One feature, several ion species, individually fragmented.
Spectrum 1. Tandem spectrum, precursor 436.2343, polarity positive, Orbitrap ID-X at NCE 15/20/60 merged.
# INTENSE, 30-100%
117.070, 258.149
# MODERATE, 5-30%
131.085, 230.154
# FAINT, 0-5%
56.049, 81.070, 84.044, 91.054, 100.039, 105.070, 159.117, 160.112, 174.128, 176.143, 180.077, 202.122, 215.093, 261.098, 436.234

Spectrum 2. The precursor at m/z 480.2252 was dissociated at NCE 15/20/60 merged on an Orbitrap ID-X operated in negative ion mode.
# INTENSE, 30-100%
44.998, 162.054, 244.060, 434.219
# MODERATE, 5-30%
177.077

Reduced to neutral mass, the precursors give 435.2270 from 436.2343 as [M+H]+; 435.2270 from 480.2252 as [M+HCOO]-.
Suggest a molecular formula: C24H29N5O3. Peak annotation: from the [M+H]+ precursor, 258.149 C16H20NO2+, 230.154 C15H20NO+, 176.143 C12H18N+, 131.085 C10H11+, 117.070 C9H9+. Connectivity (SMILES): Cn1c(=O)n(C)c2nc(NC(=O)CCC(=O)N3CCC(C)(c4ccccc4)CC3)ccc21.
